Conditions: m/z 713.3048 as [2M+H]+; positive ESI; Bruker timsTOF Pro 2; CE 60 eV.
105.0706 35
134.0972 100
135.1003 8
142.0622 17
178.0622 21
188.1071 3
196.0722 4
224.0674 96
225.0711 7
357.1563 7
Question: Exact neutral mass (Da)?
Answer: 356.1485
Question: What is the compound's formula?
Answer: C18H20N4O4
Question: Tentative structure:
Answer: O=C(O)Cn1ccc(NC(=O)C2CC(=O)N(CCc3ccccc3)C2)n1
